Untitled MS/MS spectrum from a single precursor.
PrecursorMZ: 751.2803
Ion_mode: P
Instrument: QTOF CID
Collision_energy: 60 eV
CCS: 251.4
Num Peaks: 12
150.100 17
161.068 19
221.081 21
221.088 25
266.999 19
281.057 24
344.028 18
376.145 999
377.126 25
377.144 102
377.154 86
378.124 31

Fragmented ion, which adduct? [2M+H]+. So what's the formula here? C17H21N5O3S. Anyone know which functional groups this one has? sulfonamide, benzene ring, imidazole. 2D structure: Cn1c(=O)n(C)c2cc(S(=O)(=O)NCC3CCc4nccn4C3)ccc21.
